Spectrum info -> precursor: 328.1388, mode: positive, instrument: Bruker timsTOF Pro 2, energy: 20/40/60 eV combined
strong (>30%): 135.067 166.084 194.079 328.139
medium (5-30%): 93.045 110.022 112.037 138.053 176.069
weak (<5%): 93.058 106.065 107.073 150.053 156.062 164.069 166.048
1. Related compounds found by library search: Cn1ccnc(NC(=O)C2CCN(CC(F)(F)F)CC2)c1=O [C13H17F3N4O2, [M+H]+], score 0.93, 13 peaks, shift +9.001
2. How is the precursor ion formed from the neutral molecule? [M+H]+
3. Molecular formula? C14H16F3N5O
4. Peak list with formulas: 194.079 C8H11F3NO+, 176.069 C8H9F3N+, 166.084 C7H11F3N+, 164.069 C7H9F3N+, 138.053 C5H7F3N+, 112.037 C3H5F3N+, 110.022 C3H3F3N+, 106.065 C7H8N+
5. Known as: N-{[1,2,4]triazolo[4,3-a]pyridin-3-yl}-1-(2,2,2-trifluoroethyl)piperidine-4-carboxamide
6. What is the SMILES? O=C(Nc1nnc2ccccn12)C1CCN(CC(F)(F)F)CC1
